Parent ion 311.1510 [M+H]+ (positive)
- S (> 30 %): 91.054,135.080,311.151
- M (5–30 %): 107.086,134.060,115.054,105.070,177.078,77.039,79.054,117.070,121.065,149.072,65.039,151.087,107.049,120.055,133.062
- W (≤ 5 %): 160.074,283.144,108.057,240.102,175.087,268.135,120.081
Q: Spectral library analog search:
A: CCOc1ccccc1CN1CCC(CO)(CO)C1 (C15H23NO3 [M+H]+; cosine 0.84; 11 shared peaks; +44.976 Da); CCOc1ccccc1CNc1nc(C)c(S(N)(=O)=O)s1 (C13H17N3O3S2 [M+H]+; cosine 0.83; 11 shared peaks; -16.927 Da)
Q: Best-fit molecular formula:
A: C17H18N4O2
Q: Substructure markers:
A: 77.039 = phenyl
Q: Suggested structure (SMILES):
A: COc1cccc(-c2nnn(CCOc3ccc(C)cc3)n2)c1
Q: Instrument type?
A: Bruker timsTOF Pro 2
Q: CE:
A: stepped 20/40/60 eV
Q: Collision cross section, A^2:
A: 175.4
